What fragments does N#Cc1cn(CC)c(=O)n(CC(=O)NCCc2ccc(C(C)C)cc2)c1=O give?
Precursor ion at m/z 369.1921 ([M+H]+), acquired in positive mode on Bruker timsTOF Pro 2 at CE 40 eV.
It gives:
dominant at m/z 178.0621 [C8H8N3O2+].
intermediate at m/z 105.0703 [C8H9+], 107.0245 [C5H3N2O+], 119.0862 [C9H11+], 123.0195, 147.1177 [C11H15+].
minor at m/z 91.0547 [C7H7+].
CCS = 188.0
